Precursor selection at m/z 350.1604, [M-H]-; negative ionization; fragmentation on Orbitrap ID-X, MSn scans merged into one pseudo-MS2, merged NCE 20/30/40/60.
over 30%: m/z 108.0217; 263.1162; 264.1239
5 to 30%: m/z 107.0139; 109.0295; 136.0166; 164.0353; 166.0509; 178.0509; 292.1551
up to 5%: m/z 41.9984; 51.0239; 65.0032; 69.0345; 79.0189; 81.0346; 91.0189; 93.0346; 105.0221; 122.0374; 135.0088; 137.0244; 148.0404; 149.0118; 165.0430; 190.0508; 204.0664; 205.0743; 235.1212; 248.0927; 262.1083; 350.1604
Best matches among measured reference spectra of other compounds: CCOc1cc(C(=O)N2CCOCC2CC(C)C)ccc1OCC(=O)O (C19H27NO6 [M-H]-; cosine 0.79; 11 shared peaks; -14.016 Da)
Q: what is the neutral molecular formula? C18H25NO6
Q: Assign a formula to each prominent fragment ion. 292.1551 C16H22NO4-, 264.1239 C14H18NO4-, 263.1162 C14H17NO4-, 178.0509 C9H8NO3-, 108.0217 C6H4O2-
Proposed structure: CCOc1cc(C(=O)N(C)CC2CCCCO2)ccc1OCC(=O)O
